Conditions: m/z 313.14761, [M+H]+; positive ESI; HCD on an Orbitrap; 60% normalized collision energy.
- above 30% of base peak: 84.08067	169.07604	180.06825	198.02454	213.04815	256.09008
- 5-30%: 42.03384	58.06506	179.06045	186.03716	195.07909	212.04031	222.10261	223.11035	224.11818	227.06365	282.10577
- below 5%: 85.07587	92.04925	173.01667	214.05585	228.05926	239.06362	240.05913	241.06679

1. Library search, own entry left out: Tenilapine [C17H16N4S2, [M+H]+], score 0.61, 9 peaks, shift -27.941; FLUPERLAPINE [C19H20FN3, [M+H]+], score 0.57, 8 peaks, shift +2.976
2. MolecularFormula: C17H20N4S
3. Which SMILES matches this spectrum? Cc1cc2c(s1)Nc1ccccc1N=C2N1CCN(C)CC1
4. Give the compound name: olanzapine
